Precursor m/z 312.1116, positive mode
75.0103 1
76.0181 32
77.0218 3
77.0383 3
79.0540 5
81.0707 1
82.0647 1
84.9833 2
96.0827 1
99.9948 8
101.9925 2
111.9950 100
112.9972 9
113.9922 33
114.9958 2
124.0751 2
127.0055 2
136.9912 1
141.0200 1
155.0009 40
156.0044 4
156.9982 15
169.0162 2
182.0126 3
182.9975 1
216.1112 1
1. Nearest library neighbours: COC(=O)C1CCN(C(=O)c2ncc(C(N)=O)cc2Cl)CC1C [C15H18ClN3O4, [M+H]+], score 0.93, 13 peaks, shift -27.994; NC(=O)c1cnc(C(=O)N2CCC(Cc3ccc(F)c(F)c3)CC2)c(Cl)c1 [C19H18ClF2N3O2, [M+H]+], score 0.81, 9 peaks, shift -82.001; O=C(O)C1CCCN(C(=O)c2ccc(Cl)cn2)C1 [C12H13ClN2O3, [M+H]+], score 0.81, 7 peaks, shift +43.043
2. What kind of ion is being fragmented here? [M+H]+
3. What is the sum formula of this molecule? C14H18ClN3O3
4. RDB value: 7
5. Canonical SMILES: COCC1CCCCN1C(=O)c1ncc(C(N)=O)cc1Cl
6. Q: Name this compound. 5-chloro-6-[2-(methoxymethyl)piperidine-1-carbonyl]pyridine-3-carboxamide
7. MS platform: Bruker timsTOF Pro 2
8. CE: 60 eV
9. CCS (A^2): 170.1
